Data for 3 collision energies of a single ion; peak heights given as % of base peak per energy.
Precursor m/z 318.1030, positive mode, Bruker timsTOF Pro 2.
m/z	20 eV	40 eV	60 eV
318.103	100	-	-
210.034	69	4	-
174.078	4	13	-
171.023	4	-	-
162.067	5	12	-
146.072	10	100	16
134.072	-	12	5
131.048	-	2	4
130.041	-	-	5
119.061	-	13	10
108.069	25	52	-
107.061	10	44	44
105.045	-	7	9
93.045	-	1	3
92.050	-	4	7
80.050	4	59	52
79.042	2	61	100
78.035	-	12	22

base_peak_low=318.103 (C14H16N5O2S+); base_peak_high=79.042 (C5H5N+)
1. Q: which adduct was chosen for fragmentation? [M+H]+
2. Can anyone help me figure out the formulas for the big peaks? 210.034 C8H8N3O2S+; 146.072 C8H8N3+; 134.072 C7H8N3+; 108.069 C6H8N2+; 107.061 C6H7N2+; 80.050 C5H6N+; 79.042 C5H5N+; 78.035 C5H4N+
3. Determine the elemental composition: C14H15N5O2S
4. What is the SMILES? Cc1nn(C)c2ncc(S(=O)(=O)N(C)c3ccccn3)cc12
